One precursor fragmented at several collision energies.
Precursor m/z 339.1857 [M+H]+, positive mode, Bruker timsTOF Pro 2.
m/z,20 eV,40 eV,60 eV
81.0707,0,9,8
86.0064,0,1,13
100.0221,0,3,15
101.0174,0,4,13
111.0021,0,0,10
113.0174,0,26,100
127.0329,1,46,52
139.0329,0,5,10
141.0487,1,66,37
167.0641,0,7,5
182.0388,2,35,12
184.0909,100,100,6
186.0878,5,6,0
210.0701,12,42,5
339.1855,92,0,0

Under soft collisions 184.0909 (C8H14N3S+) leads; under hard collisions 113.0174 (C4H5N2S+) leads.
FORMULA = C16H26N4O2S
SMILES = n1ccsc1N1CCCN(C(=O)NC2CC(OC)C2(C)C)CC1
NAME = N-(3-methoxy-2,2-dimethylcyclobutyl)-4-(1,3-thiazol-2-yl)-1,4-diazepane-1-carboxamide
